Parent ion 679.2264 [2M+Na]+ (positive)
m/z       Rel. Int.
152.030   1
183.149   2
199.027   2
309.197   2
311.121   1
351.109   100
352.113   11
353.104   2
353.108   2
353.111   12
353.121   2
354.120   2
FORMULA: C15H21ClN2O4
RDBE: 6
GROUPS: amide, alcohol, methoxy, tertiary amine, benzene ring, piperazine, aryl chloride
SMILES: COc1cc(C(=O)N2CCN(CCO)CC2)cc(Cl)c1OC
INSTRUMENT: Bruker timsTOF Pro 2
COLLISION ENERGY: 20/40/60 eV combined
